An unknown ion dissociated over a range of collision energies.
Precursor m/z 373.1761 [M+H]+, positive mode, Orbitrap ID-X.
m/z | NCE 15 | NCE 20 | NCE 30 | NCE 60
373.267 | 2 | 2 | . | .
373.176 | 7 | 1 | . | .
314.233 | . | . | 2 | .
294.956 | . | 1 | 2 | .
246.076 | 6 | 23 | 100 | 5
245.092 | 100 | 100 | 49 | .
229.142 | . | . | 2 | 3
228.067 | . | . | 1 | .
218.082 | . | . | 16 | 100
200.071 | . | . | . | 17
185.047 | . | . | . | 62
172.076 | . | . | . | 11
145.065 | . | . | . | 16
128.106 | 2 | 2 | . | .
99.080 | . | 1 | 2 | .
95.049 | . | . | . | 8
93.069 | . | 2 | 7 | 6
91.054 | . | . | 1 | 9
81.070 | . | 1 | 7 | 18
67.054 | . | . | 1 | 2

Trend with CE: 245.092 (C13H13N2O3+) dominant early, 218.082 (C12H12NO3+) dominant late.
- What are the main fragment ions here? 246.076 C13H12NO4+; 245.092 C13H13N2O3+; 218.082 C12H12NO3+; 200.071 C12H10NO2+; 185.047 C11H7NO2+; 172.076 C11H10NO+; 81.070 C6H9+
- Composition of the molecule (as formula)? C20H24N2O5
- Structure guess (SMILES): COc1cccc(Oc2ccc(C(=O)NC3(CCO)CCOCC3)nc2)c1
